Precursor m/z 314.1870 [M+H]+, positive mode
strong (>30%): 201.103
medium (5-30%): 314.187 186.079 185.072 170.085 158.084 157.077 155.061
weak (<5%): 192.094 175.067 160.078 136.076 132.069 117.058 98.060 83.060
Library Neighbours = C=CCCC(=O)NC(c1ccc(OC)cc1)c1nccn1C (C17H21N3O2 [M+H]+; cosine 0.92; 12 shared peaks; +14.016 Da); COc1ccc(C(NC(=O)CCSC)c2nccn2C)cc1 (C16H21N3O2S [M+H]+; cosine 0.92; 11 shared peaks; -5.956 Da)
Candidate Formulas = C15H24FN3O3 (-1.4 ppm), C18H23N3O2 (+2.2 ppm), C13H24ClN7 (+5.0 ppm); 25 CHNOPSFCl formulas within 10 ppm
Formula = C18H23N3O2
Fragments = 201.103 C12H13N2O+, 186.079 C11H10N2O+, 170.085 C11H10N2+
Smiles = COc1ccc(C(NC(=O)C(C)C2CC2)c2nccn2C)cc1
Instrument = Bruker timsTOF Pro 2
Collision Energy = stepped 20/40/60 eV
Ccs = 177.8
